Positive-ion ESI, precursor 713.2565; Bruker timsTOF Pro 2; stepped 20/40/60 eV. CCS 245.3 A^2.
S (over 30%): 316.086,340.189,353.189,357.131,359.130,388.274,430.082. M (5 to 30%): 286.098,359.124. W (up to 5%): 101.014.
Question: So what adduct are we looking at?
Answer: [2M+H]+
Question: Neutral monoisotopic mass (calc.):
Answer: 356.1251
Question: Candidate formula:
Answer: C15H21ClN4O4
Question: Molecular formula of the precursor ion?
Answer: C30H43Cl2N8O8+
Question: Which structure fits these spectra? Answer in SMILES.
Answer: C1CN(C2(C(=O)O)CCOC2)CCN1C(=O)c1nn(C)c(C)c1Cl
